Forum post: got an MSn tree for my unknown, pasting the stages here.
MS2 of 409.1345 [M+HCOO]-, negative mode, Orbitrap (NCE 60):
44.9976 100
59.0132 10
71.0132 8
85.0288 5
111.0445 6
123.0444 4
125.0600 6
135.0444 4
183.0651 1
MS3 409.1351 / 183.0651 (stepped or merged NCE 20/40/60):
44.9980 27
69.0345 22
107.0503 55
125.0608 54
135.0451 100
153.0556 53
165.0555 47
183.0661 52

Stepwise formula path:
C16H25O12-, minus C7H14O8 gives C9H11O4-
formula	C15H24O10
name	Dihydrocatalpol
smiles	OCC1OC(OC2OCCC3C(O)C4OC4(CO)C23)C(O)C(O)C1O
